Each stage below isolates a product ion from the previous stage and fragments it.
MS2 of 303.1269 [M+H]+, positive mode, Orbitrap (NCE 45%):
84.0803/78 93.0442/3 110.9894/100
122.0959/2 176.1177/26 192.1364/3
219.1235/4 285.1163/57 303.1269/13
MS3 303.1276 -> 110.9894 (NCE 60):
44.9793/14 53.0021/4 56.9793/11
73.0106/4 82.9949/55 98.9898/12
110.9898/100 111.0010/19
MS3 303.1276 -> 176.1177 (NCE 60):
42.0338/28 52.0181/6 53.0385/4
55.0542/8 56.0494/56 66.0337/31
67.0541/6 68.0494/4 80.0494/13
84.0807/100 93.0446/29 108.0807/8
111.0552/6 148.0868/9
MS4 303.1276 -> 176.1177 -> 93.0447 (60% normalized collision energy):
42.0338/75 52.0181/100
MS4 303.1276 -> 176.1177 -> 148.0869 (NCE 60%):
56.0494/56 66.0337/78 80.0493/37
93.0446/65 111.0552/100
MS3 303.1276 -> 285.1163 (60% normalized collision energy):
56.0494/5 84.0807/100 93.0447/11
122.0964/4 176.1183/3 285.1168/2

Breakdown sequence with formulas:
C15H19N4OS+ -(C10H16N4)-> C5H3OS+
C15H19N4OS+ -(C5H5NOS)-> C10H14N3+ -(C5H9N)-> C5H5N2+
C15H19N4OS+ -(C5H5NOS)-> C10H14N3+ -(C2H4)-> C8H10N3+
C15H19N4OS+ -(H2O)-> C15H17N4S+
1. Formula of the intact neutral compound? C15H18N4OS
2. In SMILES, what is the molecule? O=C(NCc1nccc(N2CCCCC2)n1)c1cccs1
